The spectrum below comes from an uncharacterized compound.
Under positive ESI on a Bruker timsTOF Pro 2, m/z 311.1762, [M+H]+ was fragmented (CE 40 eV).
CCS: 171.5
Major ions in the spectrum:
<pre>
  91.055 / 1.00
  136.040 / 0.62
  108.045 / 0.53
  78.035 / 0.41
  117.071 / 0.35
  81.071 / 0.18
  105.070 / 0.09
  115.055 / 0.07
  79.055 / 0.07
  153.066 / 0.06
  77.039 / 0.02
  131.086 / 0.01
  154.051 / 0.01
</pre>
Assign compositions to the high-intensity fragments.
136.040 C7H6NO2+, 117.071 C9H9+, 108.045 C6H6NO+, 91.055 C7H7+, 78.035 C5H4N+
Molecular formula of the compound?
C19H22N2O2
Determine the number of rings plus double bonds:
10
Best-matching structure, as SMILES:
COc1cccnc1C(=O)NC(C)C1(c2ccccc2)CCC1
